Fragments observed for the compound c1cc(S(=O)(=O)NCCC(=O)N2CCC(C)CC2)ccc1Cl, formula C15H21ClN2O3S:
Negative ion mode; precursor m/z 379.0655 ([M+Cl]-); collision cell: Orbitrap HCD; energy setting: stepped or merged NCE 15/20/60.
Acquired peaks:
[343.0886, 1000]; [189.9724, 309]; [140.1072, 97]; [126.0109, 49]
